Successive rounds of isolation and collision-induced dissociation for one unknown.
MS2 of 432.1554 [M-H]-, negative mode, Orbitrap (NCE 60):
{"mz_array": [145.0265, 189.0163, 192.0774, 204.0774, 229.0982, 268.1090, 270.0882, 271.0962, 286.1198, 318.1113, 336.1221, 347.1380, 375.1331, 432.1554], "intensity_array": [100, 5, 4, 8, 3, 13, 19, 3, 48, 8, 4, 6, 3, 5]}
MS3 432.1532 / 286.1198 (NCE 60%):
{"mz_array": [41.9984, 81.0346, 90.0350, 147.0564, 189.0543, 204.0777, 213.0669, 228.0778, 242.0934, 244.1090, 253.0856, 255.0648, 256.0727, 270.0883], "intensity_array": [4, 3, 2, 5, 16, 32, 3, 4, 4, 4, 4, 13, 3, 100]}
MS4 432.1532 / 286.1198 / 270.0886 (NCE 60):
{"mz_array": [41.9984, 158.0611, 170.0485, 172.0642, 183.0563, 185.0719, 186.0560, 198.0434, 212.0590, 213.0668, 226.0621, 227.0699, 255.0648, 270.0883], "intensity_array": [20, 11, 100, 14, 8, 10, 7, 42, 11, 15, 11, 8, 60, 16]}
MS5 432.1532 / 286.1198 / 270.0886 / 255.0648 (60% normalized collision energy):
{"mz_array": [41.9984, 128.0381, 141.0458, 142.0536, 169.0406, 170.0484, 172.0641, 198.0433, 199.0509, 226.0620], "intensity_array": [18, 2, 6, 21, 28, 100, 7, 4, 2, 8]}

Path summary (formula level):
C22H21F3N3O3-, minus C7H5F3 gives C15H16N3O3-, minus CH4 gives C14H12N3O3-, minus CH3 gives C13H9N3O3-
Formula: C22H22F3N3O3
Smiles: C12=C(CC(C)(C)CC1=O)Nc1c(c(=O)n(C)c(=O)n1C)C2c1ccc(C(F)(F)F)cc1
